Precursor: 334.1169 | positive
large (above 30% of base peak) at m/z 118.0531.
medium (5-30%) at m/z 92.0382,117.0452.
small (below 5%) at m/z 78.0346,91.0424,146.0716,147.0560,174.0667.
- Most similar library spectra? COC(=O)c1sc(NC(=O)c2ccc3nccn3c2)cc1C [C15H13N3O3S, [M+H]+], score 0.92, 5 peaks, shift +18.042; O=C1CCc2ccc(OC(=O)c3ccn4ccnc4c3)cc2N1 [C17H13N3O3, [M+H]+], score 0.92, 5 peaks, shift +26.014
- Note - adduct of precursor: [M+H]+
- Assigned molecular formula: C17H14F3N3O
- Best-matching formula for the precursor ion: C17H15F3N3O+
- Product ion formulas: 174.0667 C9H8N3O+; 147.0560 C8H7N2O+; 146.0716 C8H8N3+; 118.0531 C7H6N2+; 117.0452 C7H5N2+
- Compound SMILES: c1(C(N(C)C(=O)c2ccc3nccn3c2)C(F)(F)F)ccccc1
- MS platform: Bruker timsTOF Pro 2
- Energy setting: 60 eV
- CCS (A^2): 177.0
